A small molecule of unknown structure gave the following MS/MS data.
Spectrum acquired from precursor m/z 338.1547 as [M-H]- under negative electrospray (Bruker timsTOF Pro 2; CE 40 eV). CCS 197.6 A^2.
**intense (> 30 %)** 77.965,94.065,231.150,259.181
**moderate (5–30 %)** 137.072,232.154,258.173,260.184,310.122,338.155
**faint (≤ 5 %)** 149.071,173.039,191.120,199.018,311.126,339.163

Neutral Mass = 339.1617
Precursor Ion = C16H24N3O3S-
Fragments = 310.122 C14H20N3O3S-, 259.181 C16H23N2O-, 231.150 C14H19N2O-, 94.065 C6H8N-, 77.965 NO2S-
Neutral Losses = C2H4 (ethylene) to 310.122
Formula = C16H25N3O3S
Rdbe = 6
Groups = amide; sulfonamide
Smiles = Cc1[nH]c(C(=O)N2CC3(CCC3)C2C(C)C)c(C)c1S(N)(=O)=O
